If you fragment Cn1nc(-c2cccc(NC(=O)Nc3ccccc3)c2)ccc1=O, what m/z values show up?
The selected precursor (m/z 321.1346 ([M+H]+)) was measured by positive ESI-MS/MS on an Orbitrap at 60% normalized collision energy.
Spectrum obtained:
strong (>30%): 228.077 [C12H10N3O2+]
medium (5-30%): 66.033 84.044 94.065 [C6H8N+] 171.055 [C10H7N2O+] 173.034 187.050 202.097 [C11H12N3O+]
